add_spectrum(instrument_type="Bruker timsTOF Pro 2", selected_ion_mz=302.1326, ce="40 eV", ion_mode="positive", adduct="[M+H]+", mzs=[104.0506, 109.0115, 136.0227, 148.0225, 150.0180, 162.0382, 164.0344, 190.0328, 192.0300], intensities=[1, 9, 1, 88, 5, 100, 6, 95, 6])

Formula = C16H19N3OS
Smiles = CC(C)N(CCC#N)C(=O)CCc1nc2ccccc2s1
